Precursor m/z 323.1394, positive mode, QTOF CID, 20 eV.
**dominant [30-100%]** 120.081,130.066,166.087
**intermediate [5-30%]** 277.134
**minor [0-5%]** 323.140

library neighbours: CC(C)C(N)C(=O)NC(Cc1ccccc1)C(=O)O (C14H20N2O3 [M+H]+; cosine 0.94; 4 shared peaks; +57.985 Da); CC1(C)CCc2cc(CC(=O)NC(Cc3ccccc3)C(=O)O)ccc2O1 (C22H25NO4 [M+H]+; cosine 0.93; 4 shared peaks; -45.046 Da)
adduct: [M+H]+
neutral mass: 322.1317
formula: C19H18N2O3
fragments: 166.087 C9H12NO2+, 130.066 C9H8N+, 120.081 C8H10N+
class: Organic acids and derivatives > Carboxylic acids and derivatives
name: indole-3-acetyl-phenylalanine
smiles: O=C(Cc1c[nH]c2ccccc12)NC(Cc1ccccc1)C(=O)O
